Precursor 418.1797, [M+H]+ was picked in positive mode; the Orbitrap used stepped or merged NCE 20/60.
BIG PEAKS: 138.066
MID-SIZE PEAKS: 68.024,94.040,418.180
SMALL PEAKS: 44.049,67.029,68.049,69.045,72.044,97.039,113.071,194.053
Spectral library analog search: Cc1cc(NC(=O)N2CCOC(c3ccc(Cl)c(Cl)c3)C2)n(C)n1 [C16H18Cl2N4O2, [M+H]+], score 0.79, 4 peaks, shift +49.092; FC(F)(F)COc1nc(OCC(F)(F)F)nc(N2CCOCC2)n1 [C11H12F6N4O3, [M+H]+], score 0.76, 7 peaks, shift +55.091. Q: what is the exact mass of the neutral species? 417.1725. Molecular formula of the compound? C19H21F2N7O2. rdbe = 12. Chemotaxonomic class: Organoheterocyclic compounds / Benzimidazoles. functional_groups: benzene ring, morpholine, imidazole. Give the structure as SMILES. FC(F)c1nc2ccccc2n1-c1nc(N2CCOCC2)nc(N2CCOCC2)n1.
